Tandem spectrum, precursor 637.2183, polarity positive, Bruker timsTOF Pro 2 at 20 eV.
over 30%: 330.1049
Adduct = [2M+Na]+
Formula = C15H18FN3OS
